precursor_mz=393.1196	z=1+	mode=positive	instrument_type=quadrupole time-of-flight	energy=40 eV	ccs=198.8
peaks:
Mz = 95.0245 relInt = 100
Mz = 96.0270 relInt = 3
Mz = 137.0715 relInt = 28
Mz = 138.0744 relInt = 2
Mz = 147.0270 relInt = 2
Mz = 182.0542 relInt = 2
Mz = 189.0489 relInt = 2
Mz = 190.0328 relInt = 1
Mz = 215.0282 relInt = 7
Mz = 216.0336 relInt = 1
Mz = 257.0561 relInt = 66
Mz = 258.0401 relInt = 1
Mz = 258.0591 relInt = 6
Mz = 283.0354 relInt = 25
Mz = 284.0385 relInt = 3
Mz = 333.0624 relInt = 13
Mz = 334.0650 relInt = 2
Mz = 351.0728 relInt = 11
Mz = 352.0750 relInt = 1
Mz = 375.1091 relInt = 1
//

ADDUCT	[M+H]+
PRECURSOR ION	C18H19F2N4O2S+
FORMULA	C18H18F2N4O2S
GROUPS	amide, benzene ring, pyrazole, thiazole
SMILES	Cc1sc(NC(=O)c2ccnn2C(C)C)nc1-c1ccc(OC(F)F)cc1
